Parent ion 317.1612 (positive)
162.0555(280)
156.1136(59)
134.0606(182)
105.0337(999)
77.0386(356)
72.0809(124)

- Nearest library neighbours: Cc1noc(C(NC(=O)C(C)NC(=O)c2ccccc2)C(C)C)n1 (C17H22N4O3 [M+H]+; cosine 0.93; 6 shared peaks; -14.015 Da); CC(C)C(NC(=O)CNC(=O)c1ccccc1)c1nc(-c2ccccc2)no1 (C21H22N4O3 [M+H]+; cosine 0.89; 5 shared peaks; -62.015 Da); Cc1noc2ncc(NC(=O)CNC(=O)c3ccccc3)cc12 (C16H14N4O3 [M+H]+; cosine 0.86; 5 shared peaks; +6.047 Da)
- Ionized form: [M+H]+
- Possible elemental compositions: C16H20N4O3 (+1.2 ppm), C11H21ClN8O (+3.9 ppm), C16H25FO3S (+9.7 ppm); 37 CHNOPSFCl formulas within 10 ppm
- Formula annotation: C16H20N4O3
- Key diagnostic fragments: 105.0337 = benzoyl, 77.0386 = phenyl
- Inferred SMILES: N(C(=O)CNC(=O)c1ccccc1)C(c1nc(C)no1)C(C)C
- Substance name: N-[2-methyl-1-(3-methyl-1,2,4-oxadiazol-5-yl)propyl]-2-(phenylformamido)acetamide
- Instrument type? Bruker timsTOF Pro 2
- Which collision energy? 20/40/60 eV combined
- Collision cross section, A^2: 172.1
